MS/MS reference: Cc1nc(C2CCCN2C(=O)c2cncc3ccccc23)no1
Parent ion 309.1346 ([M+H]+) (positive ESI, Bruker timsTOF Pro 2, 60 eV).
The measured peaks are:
128.0502: 100; 101.0393: 13; 77.0395: 6; 156.0450: 2
CCS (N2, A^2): 171.9
